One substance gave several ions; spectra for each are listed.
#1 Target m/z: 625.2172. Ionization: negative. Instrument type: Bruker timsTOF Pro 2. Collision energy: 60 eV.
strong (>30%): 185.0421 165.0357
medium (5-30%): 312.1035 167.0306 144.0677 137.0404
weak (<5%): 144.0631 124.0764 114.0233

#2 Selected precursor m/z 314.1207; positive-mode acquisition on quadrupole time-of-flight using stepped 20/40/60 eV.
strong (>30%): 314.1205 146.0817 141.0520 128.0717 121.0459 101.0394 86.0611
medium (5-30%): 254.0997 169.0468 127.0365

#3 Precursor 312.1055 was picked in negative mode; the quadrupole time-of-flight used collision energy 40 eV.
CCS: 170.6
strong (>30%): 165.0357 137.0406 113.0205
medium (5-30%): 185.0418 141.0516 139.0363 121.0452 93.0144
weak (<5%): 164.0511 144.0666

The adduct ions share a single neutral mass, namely 313.1122 from 625.2172 as [2M-H]-, 313.1134 from 314.1207 as [M+H]+, 313.1128 from 312.1055 as [M-H]-.
formula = C15H17F2NO4
fragments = from the [M-H]- precursor, 141.0516 C8H7F2-, 139.0363 C8H5F2-, 121.0452 C8H6F-, 113.0205 C6H3F2-, 93.0144 C6H2F-
smiles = O=C(O)CC1CN(C(=O)CCc2cc(F)ccc2F)CCO1
